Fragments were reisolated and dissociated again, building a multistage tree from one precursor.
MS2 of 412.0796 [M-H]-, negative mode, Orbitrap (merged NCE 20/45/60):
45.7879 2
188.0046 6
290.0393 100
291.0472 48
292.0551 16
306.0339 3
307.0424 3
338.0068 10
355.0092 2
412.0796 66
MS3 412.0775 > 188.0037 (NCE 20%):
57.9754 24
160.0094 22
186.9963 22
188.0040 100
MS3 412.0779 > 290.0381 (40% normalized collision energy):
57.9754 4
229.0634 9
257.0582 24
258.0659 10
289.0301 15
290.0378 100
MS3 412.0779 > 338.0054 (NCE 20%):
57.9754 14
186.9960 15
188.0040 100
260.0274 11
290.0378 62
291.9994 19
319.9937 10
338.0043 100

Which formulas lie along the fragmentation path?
C20H18N3O3S2- -(C11H14NO2S)-> C9H4N2OS-
C20H18N3O3S2- -(C4H10O2S)-> C16H8N3OS-
C20H18N3O3S2- -(C4H10O)-> C16H8N3O2S2-
1. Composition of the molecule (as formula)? C20H19N3O3S2
2. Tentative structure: CC(C)(C)S(=O)(=O)c1cc2c(Nc3ccc4scnc4c3)ccnc2cc1O
